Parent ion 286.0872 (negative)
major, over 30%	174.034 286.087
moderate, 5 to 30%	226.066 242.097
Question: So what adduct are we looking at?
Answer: [M-H]-
Question: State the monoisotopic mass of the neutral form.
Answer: 287.0940
Question: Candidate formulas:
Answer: C11H17N3O4S (+1.7 ppm), C12H13N7S (-2.9 ppm), C8H16ClF2N5O2 (-5.5 ppm), C15H9N7 (+8.8 ppm); 38 CHNOPSFCl formulas within 10 ppm
Question: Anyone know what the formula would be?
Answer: C11H17N3O4S
Question: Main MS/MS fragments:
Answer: 242.097 C10H16N3O2S-; 226.066 C9H12N3O2S-; 174.034 C5H8N3O2S-
Question: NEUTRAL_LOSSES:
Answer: CO2 (carbon dioxide) to 242.097, C2H4O2 (acetic acid) to 226.066
Question: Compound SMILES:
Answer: Cc1nc(S(=O)(=O)NC2(CC(=O)O)CCC2)cn1C
Question: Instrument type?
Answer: Bruker timsTOF Pro 2
Question: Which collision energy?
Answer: 20 eV
